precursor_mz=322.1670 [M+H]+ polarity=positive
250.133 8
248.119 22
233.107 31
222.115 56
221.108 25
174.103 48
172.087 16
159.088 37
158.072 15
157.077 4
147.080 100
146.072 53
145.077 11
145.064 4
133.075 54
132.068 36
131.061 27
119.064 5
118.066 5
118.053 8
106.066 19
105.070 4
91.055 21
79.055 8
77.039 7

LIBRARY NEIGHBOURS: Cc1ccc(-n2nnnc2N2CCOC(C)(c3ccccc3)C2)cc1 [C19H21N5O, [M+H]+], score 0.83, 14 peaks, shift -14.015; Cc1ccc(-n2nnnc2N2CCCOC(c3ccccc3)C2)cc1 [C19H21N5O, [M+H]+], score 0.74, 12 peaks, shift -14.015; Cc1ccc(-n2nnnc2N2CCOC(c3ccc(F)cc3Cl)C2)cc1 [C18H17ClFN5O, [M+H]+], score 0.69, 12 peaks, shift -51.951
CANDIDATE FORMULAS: C15H20FN5O2 (-1.2 ppm), C7H22ClF2N9O (-2.1 ppm), C18H19N5O (+2.4 ppm), C16H24N3O2P (-2.8 ppm); 26 CHNOPSFCl formulas within 10 ppm
FORMULA: C18H19N5O
PRECURSOR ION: C18H20N5O+
DIAGNOSTIC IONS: 91.055 = benzyl/tropylium, 77.039 = phenyl
SMILES: Cc1ccc(-n2nnnc2N2CCOC(c3ccccc3)C2)cc1
INSTRUMENT: Bruker timsTOF Pro 2
COLLISION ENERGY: 40 eV
CCS: 267.6
